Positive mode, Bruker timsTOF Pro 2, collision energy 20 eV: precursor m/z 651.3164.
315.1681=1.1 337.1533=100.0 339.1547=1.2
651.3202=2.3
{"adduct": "[2M+Na]+", "formula": "C18H22N2O3", "precursor_ion": "C36H44N4NaO6+", "fragments": "337.1533 C18H22N2NaO3+"}
